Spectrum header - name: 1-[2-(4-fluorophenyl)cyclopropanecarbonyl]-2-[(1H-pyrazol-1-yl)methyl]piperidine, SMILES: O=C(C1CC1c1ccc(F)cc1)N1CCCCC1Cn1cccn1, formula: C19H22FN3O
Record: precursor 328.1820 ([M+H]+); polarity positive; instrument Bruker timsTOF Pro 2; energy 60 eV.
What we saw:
260.1453 63
173.0516 77
163.0562 122
162.0485 34
145.0454 999
135.0613 803
133.0456 372
125.0398 126
115.0550 700
109.0459 371
98.0975 277
81.0711 23
CCS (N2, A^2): 182.3
